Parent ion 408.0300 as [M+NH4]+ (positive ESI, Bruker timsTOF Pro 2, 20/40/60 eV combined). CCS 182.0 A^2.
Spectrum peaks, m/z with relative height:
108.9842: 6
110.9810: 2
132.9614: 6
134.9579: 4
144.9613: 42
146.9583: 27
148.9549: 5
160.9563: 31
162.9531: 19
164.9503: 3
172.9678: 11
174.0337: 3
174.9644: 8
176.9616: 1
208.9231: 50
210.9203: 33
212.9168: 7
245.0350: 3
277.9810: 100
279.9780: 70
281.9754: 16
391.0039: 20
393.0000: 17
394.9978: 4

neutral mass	389.9956
fragments	277.9810 C10H10Cl2NO2S+; 208.9231 C6H3Cl2O2S+; 144.9613 C6H3Cl2+
formula	C13H12Cl2N4O4S
groups	amide, sulfonamide, benzene ring, pyrrolidine, aryl chloride
smiles	c1ccc(Cl)c(S(=O)(=O)N2CCCC2c2nc(C(N)=O)no2)c1Cl
